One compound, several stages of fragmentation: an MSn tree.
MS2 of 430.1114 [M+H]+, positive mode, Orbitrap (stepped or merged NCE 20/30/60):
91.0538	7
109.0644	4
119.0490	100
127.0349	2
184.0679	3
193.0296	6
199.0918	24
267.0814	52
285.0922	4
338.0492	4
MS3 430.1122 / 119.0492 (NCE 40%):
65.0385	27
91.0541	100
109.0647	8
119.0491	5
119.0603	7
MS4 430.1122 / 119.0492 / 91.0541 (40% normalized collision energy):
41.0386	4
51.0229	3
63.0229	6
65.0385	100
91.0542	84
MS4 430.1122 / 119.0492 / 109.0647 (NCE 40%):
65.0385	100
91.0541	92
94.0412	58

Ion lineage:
C22H21FNO5S+, minus C14H14FNO4S gives C8H7O+, minus CO gives C7H7+
Question: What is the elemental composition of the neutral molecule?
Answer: C22H20FNO5S
Question: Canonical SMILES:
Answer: Cc1ccc(C(O)=C2C(=O)C(=O)N(C3CCS(=O)(=O)C3)C2c2ccccc2F)cc1
